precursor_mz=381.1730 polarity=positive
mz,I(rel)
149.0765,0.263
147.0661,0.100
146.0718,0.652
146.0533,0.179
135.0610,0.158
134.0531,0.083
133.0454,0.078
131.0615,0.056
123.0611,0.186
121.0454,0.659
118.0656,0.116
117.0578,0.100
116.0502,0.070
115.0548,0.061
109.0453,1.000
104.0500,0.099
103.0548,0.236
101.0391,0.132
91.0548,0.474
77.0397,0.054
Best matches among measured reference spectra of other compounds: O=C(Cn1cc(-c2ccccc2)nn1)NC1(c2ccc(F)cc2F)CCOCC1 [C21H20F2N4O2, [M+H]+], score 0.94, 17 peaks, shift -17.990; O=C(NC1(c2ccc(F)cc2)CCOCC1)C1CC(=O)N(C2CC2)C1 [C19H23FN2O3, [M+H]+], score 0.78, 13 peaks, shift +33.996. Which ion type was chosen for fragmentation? [M+H]+. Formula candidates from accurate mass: C17H30Cl2F4 (-0.9 ppm), C21H21FN4O2 (+2.3 ppm), C21H24N4OS (-3.6 ppm), C14H28ClF3N2O4 (-8.5 ppm); 94 CHNOPSFCl formulas within 10 ppm. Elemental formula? C21H21FN4O2. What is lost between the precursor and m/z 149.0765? C11H12N4O2. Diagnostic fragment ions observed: 109.0453 = fluorobenzyl. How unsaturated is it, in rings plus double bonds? 13. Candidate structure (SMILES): O=C(Cn1cc(-c2ccccc2)nn1)NC1(c2ccc(F)cc2)CCOCC1. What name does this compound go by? N-[4-(4-fluorophenyl)oxan-4-yl]-2-(4-phenyl-1H-1,2,3-triazol-1-yl)acetamide. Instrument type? Bruker timsTOF Pro 2. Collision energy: 60 eV. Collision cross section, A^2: 196.9.
